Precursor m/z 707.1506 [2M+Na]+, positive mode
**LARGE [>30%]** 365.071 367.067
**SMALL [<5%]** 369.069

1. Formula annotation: C15H19ClN2O3S
2. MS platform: Bruker timsTOF Pro 2
3. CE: 40 eV
4. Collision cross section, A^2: 241.4
